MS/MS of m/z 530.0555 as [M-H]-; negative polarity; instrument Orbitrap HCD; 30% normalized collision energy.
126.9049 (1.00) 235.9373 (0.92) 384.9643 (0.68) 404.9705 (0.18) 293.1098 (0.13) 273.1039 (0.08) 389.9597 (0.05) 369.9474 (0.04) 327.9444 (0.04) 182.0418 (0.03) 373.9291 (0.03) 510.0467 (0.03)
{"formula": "C21H21F3IN3O2", "fragments": "327.9444 C12H5F2IN-; 235.9373 C6H4FIN-; 126.9049 I-", "smiles": "O=C(c1ccc(F)c(F)c1Nc1ccc(I)cc1F)N1CC(O)(C2CCCCN2)C1", "name": "Cobimetinib"}
